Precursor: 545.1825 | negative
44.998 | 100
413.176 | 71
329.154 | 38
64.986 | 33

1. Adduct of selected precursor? [M+HCOO]-
2. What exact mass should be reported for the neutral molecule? 500.1844
3. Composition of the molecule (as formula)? C25H31F3O5S
4. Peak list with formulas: 64.986 CH2FS-; 44.998 CHO2-
5. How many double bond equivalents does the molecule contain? 9
6. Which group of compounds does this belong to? Lipids and lipid-like molecules > Steroids and steroid derivatives > Steroid esters
7. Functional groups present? ester, ketone, alcohol, thioether, steroid-type tetracycle
8. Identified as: Fluticasone propionate
9. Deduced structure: CCC(=O)OC1(C(=O)SCF)C(C)CC2C3CC(F)C4=CC(=O)C=CC4(C)C3(F)C(O)CC21C
10. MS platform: Orbitrap ID-X
11. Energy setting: NCE 30%
